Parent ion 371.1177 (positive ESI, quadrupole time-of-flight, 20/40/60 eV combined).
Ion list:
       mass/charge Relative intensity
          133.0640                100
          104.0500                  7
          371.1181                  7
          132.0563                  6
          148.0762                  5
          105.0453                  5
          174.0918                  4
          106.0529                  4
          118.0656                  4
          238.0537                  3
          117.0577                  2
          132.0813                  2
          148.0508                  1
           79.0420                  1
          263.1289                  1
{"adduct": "[M+H]+", "formula": "C18H18N4O3S", "name": "1-acetyl-N-(1H-indazol-7-yl)-2-methyl-2,3-dihydro-1H-indole-5-sulfonamide", "smiles": "CC(=O)N1c2ccc(S(=O)(=O)Nc3cccc4cn[nH]c34)cc2CC1C"}
